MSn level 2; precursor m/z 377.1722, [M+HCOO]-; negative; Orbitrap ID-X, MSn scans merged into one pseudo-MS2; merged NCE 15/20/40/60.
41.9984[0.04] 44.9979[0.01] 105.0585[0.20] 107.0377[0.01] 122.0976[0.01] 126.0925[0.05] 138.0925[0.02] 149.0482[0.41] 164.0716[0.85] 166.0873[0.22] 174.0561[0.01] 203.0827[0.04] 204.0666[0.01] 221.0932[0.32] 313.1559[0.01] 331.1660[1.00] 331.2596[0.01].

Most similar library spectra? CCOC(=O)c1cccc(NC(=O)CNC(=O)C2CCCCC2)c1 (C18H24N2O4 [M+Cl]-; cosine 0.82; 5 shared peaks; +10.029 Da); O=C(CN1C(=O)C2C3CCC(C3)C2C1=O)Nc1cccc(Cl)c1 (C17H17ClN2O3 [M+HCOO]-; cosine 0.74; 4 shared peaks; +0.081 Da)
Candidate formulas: C18H24N2O4 (+1.2 ppm), C15H25FN2O5 (-2.3 ppm), C15H28ClF3O2 (+3.0 ppm), C16H29O5P (-3.8 ppm), C17H29ClO4 (-4.3 ppm); 18 CHNOPSFCl formulas within 5 ppm
What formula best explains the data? C18H24N2O4
Major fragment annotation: 331.1660 C18H23N2O4-, 221.0932 C11H13N2O3-, 166.0873 C9H12NO2-, 164.0716 C9H10NO2-, 149.0482 C8H7NO2-
SMILES: COC(=O)c1ccc(NC(=O)CNC(=O)C2CCCCC2)c(C)c1
